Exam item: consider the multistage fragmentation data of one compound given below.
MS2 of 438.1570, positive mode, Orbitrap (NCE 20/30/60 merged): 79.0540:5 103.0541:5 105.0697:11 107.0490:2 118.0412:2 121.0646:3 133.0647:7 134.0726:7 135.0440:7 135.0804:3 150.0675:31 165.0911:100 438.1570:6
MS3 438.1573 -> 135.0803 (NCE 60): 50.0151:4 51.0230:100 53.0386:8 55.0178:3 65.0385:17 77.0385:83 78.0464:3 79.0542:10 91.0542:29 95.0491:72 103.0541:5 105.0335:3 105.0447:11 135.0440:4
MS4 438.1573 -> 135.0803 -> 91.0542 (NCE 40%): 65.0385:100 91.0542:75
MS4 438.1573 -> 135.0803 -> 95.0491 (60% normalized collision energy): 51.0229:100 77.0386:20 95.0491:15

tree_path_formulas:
C22H21FN5O4+ -(C13H10FN5O3)-> C9H11O+ -(C2H4O)-> C7H7+
C22H21FN5O4+ -(C13H10FN5O3)-> C9H11O+ -(C3H4)-> C6H7O+
adduct: [M+H]+
formula: C22H20FN5O4
smiles: COc1ccc(CCNc2ncc3c(=O)n(-c4cccc(F)c4)c(=O)[nH]c3n2)cc1OC
